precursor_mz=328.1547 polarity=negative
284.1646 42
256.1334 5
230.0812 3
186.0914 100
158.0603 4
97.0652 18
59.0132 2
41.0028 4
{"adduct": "[M-H]-", "formula": "C19H23NO4", "precursor_ion": "C19H22NO4-", "fragments": "284.1646 C18H22NO2-, 186.0914 C12H12NO-, 97.0652 C6H9O-", "groups": "carboxylic acid; amide; benzene ring; furan", "smiles": "c1(NC(=O)CC(C)(C)CC(=O)O)ccc2oc3c(c2c1)CCCC3", "instrument": "Orbitrap ID-X", "collision_energy": "NCE 60%"}
